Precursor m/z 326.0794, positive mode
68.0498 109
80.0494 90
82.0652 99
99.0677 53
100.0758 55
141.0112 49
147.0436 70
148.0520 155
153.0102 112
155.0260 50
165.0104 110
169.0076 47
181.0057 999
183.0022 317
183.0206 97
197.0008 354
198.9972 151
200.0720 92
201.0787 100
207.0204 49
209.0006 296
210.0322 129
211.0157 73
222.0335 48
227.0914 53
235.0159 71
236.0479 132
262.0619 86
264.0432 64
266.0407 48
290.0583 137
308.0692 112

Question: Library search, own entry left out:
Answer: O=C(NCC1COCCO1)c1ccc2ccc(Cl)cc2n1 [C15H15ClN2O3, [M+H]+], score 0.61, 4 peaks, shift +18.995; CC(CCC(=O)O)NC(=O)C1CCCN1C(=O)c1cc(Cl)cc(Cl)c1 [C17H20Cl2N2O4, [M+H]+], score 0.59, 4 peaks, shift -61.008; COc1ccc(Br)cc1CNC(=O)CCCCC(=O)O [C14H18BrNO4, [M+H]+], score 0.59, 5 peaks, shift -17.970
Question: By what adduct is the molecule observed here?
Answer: [M+H]+
Question: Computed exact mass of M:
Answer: 325.0717
Question: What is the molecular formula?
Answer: C15H16ClNO5
Question: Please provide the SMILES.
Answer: C(O)C1CC(O)CN1Cc1cc(=O)oc2cc(O)c(Cl)cc12
Question: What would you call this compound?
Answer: 6-chloro-7-hydroxy-4-{[(2S,4S)-4-hydroxy-2-(hydroxymethyl)pyrrolidin-1-yl]methyl}-2H-chromen-2-one
Question: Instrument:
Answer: Bruker timsTOF Pro 2
Question: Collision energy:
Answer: 40 eV
Question: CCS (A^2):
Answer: 173.9
